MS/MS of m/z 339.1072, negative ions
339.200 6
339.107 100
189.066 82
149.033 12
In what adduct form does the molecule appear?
[M-H]-
Exact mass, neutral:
340.1147
Composition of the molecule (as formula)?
C15H15F3N4O2
Which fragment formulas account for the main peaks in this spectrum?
189.066 C10H9N2O2-; 149.033 C5H4F3N2-
Molecular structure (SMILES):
CCC(=O)Nc1ccc(NC(=O)c2cc(C(F)(F)F)nn2C)cc1
Instrument:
Orbitrap ID-X
Collision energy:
20% (normalized)
